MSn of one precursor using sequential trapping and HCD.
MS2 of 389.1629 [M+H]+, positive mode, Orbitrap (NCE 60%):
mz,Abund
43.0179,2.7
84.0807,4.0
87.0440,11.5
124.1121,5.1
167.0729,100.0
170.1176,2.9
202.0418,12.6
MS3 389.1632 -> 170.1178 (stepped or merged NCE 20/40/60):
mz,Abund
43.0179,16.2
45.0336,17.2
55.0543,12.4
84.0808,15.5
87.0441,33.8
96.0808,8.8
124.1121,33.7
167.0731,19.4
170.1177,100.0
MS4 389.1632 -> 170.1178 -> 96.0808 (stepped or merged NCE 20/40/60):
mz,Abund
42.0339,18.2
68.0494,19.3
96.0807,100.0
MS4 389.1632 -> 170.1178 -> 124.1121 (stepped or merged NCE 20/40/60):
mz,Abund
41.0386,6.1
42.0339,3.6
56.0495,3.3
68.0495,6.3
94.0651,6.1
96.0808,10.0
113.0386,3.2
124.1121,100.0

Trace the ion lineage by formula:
C21H26ClN2O3+ -(C12H10ClNO)-> C9H16NO2+ -(C3H6O2)-> C6H10N+
C21H26ClN2O3+ -(C12H10ClNO)-> C9H16NO2+ -(CH2O2)-> C8H14N+
{"formula": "C21H25ClN2O3", "smiles": "O=C(O)CCCN1CCC(OC(c2ccc(Cl)cc2)c2ccccn2)CC1", "name": "Bepotastine"}
